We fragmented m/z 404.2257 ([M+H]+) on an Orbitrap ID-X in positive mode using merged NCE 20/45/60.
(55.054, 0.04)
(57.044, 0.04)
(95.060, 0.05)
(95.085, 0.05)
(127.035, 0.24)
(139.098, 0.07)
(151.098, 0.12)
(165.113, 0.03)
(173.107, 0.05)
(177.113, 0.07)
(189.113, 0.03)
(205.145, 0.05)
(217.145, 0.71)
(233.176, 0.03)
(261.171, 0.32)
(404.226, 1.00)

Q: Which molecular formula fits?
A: C21H27F2N5O
Q: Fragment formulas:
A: 261.171 C14H21N4O+; 217.145 C12H17N4+; 151.098 C7H11N4+; 139.098 C6H11N4+; 127.035 C7H5F2+
Q: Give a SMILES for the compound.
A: CCNc1cc(N2CCCC(CCC(=O)NCc3cc(F)cc(F)c3)C2)ncn1
